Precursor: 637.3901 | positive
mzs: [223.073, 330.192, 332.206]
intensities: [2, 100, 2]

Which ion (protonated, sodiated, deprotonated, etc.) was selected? [2M+Na]+
Based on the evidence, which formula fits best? C15H25N5O2
Annotated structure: Cn1cc(N2CCCC(NC(=O)NCC(O)C3CC3)C2)cn1
Instrument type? Bruker timsTOF Pro 2
CE: 20 eV
Collision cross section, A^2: 239.7
